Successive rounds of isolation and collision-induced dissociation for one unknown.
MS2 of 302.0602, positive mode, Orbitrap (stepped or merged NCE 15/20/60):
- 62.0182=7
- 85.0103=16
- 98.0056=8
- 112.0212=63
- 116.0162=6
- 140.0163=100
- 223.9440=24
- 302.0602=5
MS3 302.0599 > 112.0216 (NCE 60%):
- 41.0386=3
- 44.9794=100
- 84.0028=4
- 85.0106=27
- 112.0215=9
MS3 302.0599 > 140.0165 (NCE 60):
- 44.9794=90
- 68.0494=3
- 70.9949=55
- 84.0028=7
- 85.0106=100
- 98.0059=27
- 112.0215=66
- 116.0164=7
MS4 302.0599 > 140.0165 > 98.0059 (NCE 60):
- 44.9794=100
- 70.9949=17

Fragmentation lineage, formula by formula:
C14H12N3O3S+ -(C9H6N2O3)-> C5H6NS+
Adduct	[M+H]+
Formula	C14H11N3O3S
Smiles	c1nc(CCc2nc(-c3ccc4c(c3)OCO4)no2)cs1
